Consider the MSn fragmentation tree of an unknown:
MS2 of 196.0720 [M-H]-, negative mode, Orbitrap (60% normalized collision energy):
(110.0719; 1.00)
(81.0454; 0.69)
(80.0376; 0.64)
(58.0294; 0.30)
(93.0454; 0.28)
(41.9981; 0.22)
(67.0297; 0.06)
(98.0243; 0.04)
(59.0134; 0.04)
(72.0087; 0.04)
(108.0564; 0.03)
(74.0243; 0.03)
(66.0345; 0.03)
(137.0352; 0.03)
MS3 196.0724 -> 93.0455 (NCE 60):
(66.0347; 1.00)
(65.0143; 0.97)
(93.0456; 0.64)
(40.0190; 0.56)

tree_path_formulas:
C8H10N3O3- -(C3H5NO3)-> C5H5N2-
1. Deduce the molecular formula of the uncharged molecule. C8H11N3O3
2. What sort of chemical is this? Carboxylic acids and derivatives / Amino acids, peptides, and analogues
3. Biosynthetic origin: Amino acids and Peptides / Small peptides
4. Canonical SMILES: OC(=O)C(Cc1cnc[nH]1)NC(C)=O
5. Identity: N-Acetyl-L-histidine
6. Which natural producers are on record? Caenorhabditis elegans
